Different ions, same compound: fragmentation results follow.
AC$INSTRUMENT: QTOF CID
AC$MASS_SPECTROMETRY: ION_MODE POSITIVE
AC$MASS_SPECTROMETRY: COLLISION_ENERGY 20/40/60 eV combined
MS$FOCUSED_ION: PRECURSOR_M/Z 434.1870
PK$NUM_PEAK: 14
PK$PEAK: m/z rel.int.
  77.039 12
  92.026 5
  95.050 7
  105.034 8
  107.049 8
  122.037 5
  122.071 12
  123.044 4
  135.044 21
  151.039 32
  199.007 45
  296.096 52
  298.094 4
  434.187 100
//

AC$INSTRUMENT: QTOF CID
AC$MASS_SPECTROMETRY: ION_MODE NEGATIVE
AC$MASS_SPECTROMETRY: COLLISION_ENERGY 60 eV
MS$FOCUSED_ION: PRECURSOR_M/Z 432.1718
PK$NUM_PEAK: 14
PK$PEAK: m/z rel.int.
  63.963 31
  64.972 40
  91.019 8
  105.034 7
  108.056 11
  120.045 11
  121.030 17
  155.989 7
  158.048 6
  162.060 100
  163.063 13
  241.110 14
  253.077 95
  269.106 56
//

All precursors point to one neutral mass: 433.1797 from 434.1870 as [M+H]+, 433.1791 from 432.1718 as [M-H]-.
Determine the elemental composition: C20H27N5O4S
Label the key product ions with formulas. from the [M-H]- precursor, 269.106 C14H13N4O2-, 241.110 C13H13N4O-, 162.060 C6H12NO2S-, 64.972 HO2S-, 63.963 O2S-
Compound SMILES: COc1ccc(C(=O)NCc2nnc3n2CCC3)cc1S(=O)(=O)N1CCCCC1C
